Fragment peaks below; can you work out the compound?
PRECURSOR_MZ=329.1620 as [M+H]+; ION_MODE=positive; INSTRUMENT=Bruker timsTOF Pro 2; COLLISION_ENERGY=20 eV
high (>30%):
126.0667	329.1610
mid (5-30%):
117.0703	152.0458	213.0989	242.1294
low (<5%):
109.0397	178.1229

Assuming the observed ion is [M+H]+, M is 329.1620 - 1.0073 = 328.1547 Da.
We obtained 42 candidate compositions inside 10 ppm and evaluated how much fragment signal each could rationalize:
C15H25N2O4P -1.4 ppm, 100%
C10H20N10OS +1.5 ppm, 100%
C16H25ClN2O3 -2.0 ppm, 100%
C17H20N4O3 +3.6 ppm, 100%
C12H21ClN8O +6.2 ppm, 100%
Fragment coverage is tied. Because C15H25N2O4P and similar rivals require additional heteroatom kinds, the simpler C17H20N4O3 is chosen (+3.6 ppm; RDBE 10).
Peak-by-peak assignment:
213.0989 C8H13N4O3+, loss of C9H8
152.0458 C6H6N3O2+, loss of C11H15NO
126.0667 C5H8N3O+, loss of C12H13NO2
117.0703 C9H9+, loss of C8H12N4O3
Q: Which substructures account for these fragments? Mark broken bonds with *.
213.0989 *N(CCO)C(=O)Nc1ccnc(OC)n1
152.0458 *C(=O)Nc1ccnc(OC)n1
126.0667 *Nc1ccnc(OC)n1
117.0703 *C1CCc2ccccc21
Name: 3-(2,3-dihydro-1H-inden-1-yl)-3-(2-hydroxyethyl)-1-(2-methoxypyrimidin-4-yl)urea; Formula: C17H20N4O3; SMILES: COc1nccc(NC(=O)N(CCO)C2CCc3ccccc32)n1
